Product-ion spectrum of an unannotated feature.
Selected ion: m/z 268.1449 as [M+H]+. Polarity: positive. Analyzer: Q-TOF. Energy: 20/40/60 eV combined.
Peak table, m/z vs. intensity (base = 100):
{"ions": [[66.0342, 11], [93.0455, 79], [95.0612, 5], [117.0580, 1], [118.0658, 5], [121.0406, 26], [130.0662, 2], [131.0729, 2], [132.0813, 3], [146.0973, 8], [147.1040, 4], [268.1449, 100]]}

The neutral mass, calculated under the [M+H]+ assumption, is 268.1449 - 1.0073 = 267.1376 Da.
The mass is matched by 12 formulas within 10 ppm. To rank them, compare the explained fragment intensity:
C16H17N3O +1.7 ppm, 100%
C13H18FN3O2 -2.6 ppm, 100%
C9H14FN9 +7.5 ppm, 82%
C8H19ClFN7 +0.7 ppm, 32%
Fragment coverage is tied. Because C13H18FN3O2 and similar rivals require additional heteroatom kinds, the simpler C16H17N3O is chosen (+1.7 ppm; RDBE 10).
Formulas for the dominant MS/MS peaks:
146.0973 C10H12N+, loss of C6H6N2O
121.0406 C6H5N2O+, loss of C10H13N
95.0612 C5H7N2+, loss of C11H11NO
93.0455 C5H5N2+, loss of C11H13NO
66.0342 C4H4N+, loss of C12H14N2O
Substructures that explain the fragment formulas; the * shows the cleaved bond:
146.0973 *N1CCCCc2ccccc21
121.0406 *C(=O)c1cnc(C)cn1
95.0612 *c1cnc(C)cn1
93.0455 *c1cnc(C)cn1
Assigned: 1-(5-methylpyrazine-2-carbonyl)-2,3,4,5-tetrahydro-1H-1-benzazepine / C16H17N3O / Cc1cnc(C(=O)N2CCCCc3ccccc32)cn1
